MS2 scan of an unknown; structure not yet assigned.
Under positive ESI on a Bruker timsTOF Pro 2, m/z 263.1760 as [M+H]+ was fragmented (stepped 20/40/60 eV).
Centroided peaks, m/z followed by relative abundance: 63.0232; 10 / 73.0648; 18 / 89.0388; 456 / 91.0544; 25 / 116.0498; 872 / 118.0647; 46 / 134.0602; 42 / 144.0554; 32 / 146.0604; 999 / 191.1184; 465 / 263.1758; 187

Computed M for [M+H]+: 263.1760 - 1.0073 = 262.1687
Filtering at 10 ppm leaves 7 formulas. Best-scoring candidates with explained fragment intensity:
C15H22N2O2 +2.3 ppm, 97%
C10H23ClN6 +5.5 ppm, 49%
C8H19FN8O +8.2 ppm, 52%
Fragment-based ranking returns C15H22N2O2; error = +2.3 ppm, RDBE = 6.
Can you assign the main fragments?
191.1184 C11H15N2O+, loss of C4H8O
146.0604 C9H8NO+, loss of C6H15NO
144.0554 C10H8O+, loss of C5H15N2O
134.0602 C8H8NO+, loss of C7H15NO
118.0647 C8H8N+, loss of C7H15NO2
116.0498 C8H6N+, loss of C7H17NO2
89.0388 C7H5+, loss of C8H18N2O2
It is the C15H22N2O2 compound drawn as CCN(Cc1ccc(C#N)cc1OC)C(C)(C)CO.
